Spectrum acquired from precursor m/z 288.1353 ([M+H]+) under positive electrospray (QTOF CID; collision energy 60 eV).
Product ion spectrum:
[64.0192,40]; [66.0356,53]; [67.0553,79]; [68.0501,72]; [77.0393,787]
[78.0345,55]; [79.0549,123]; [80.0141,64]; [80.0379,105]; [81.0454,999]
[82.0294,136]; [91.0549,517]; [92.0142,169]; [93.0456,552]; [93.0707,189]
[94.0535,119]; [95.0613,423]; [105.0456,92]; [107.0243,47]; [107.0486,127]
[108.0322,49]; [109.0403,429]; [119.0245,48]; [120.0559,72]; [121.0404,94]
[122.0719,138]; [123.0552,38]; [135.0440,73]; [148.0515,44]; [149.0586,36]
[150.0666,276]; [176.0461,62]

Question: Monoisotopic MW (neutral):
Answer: 287.1270
Question: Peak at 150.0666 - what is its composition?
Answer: C7H8N3O+
Question: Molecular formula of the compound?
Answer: C15H17N3O3
Question: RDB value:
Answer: 9
Question: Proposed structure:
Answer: Cc1noc2ncc(NC(=O)CC3CC4CCC3O4)cc12
